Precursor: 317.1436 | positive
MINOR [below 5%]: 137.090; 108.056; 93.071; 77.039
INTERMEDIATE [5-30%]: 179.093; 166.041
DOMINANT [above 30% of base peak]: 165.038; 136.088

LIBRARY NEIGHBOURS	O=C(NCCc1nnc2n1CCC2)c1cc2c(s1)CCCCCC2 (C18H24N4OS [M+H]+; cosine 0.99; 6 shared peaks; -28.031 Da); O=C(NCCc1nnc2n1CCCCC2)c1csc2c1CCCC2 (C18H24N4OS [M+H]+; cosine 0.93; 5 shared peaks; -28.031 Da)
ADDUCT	[M+H]+
FORMULA	C16H20N4OS
PRECURSOR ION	C16H21N4OS+
SMILES	n1nc2n(c1CCNC(=O)c1cc3c(s1)CCCC3)CCC2
NAME	N-(2-{5H,6H,7H-pyrrolo[2,1-c][1,2,4]triazol-3-yl}ethyl)-4,5,6,7-tetrahydro-1-benzothiophene-2-carboxamide
INSTRUMENT	Bruker timsTOF Pro 2
COLLISION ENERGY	40 eV
CCS	182.1
